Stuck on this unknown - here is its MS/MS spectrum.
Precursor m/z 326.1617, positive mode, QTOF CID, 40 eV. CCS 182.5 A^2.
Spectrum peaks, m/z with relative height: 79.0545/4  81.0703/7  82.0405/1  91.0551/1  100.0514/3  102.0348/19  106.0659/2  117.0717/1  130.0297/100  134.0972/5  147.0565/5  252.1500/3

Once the [M+H]+ adduct is accounted for, M = 326.1617 - 1.0073 = 325.1544 Da.
Searched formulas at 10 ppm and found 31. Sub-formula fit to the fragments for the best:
C17H19N5O2 +1.7 ppm, 100%
C14H20FN5O3 -1.8 ppm, 100%
C15H24N3O3P -3.4 ppm, 100%
Equal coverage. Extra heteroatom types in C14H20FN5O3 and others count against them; C17H19N5O2 stands (+1.7 ppm, RDBE 11).
Fragment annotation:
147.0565 C8H7N2O+, loss of C9H13N3O
134.0972 C9H12N+, loss of C8H8N4O2
130.0297 C8H4NO+, loss of C9H16N4O
102.0348 C7H4N+, loss of C10H16N4O2
81.0703 C6H9+, loss of C11H11N5O2
79.0545 C6H7+, loss of C11H13N5O2
Structural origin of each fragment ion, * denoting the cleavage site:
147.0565 *NC(=O)c1cccc(C#N)c1
130.0297 *C(=O)c1cccc(C#N)c1
102.0348 *c1cccc(C#N)c1
81.0703 *C1CCCCC1*
Match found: C17H19N5O2 / N#Cc1cccc(C(=O)NC2CCCCC2n2cc(CO)nn2)c1
